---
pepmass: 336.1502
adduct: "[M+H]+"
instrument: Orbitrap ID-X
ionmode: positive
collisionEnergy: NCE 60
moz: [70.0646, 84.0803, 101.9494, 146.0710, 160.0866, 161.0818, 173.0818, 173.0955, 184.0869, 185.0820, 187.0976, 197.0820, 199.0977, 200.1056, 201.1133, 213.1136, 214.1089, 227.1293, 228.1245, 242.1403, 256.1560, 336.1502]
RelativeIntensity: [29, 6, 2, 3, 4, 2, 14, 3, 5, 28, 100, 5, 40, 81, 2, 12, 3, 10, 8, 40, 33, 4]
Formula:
C15H21N5O2S
What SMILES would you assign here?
Cc1nc(N2CCC(N(C)S(C)(=O)=O)CC2)c2ccncc2n1
